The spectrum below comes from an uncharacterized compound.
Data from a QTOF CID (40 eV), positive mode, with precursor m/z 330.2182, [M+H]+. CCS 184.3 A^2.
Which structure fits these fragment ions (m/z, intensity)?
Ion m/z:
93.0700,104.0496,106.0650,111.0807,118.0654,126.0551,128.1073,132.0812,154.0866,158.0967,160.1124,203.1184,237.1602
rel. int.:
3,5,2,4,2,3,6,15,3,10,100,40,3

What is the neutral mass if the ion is [M+H]+? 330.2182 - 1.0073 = 329.2109 Da.
Entry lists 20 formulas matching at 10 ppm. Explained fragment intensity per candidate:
C10H29FN7O2P +1.5 ppm, 81%
C19H27N3O2 +1.8 ppm, 100%
C9H25F2N9O2 +3.0 ppm, 81%
C15H23N9 +10.0 ppm, 70%
Fragment-based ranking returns C19H27N3O2; error = +1.8 ppm, RDBE = 8.
Subformula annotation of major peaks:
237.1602 C13H21N2O2+, loss of C6H7N
203.1184 C12H15N2O+, loss of C7H13NO
160.1124 C11H14N+, loss of C8H14N2O2
158.0967 C11H12N+, loss of C8H16N2O2
132.0812 C9H10N+, loss of C10H18N2O2
128.1073 C7H14NO+, loss of C12H14N2O
111.0807 C7H11O+, loss of C12H17N3O
104.0496 C7H6N+, loss of C12H22N2O2
93.0700 C7H9+, loss of C12H19N3O2
Cleavage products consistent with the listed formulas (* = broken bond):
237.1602 *CCCC(C*)NC(=O)N1CCC2(CCOC2)C1
203.1184 *C(=O)NC1CCCN(c2ccccc2)C1
160.1124 *C1CCCN(c2ccccc2)C1
158.0967 *C1CCCN(c2ccccc2)C1
These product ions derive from O=C(NC1CCCN(c2ccccc2)C1)N1CCC2(CCOC2)C1, molecular formula C19H27N3O2.
